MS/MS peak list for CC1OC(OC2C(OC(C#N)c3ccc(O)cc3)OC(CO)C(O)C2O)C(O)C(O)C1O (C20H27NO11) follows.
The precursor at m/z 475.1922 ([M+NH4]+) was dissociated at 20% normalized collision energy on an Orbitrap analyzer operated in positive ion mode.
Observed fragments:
129.0545(100) 85.0282(74) 147.0652(60) 164.0920(44) 71.0489(20) 309.1151(17) 132.0444(14) 329.1360(9)
